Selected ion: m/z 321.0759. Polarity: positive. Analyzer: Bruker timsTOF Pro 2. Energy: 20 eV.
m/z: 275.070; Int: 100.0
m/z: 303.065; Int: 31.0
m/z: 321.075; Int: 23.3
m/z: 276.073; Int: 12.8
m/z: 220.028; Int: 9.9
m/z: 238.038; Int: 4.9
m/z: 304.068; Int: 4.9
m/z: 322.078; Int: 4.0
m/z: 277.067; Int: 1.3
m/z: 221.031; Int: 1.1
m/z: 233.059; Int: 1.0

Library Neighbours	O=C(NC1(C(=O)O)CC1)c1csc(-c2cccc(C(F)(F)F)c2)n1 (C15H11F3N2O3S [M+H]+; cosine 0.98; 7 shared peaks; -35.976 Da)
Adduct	[M+H]+
Formula	C14H13ClN4O3
Groups	carboxylic acid; amide; benzene ring; aryl chloride
Smiles	Cc1nc(C(=O)NC2(C(=O)O)CC2)nn1-c1ccccc1Cl
